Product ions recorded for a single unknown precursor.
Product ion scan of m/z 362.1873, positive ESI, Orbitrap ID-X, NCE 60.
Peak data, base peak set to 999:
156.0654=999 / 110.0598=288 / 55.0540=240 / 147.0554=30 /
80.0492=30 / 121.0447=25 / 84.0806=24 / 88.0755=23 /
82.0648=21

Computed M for [M+H]+: 362.1873 - 1.0073 = 361.1800
Mass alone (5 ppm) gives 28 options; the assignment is C19H24FN3O3, error -0.4 ppm, RDBE 9.
Explained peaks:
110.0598 C6H8NO+, loss of C13H17FN2O2
55.0540 C4H7+, loss of C15H18FN3O3
Fragment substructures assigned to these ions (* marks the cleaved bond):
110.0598 *c1coc(CCC)n1
Final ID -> CCCc1nc(C(=O)NCC(c2ccc(F)cc2)N2CCOCC2)co1 | C19H24FN3O3
